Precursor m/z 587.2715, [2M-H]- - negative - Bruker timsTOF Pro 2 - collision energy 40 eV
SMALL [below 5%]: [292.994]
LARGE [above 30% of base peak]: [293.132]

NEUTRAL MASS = 294.1402
FORMULA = C15H22N2O2S
PRECURSOR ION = C30H43N4O4S2-
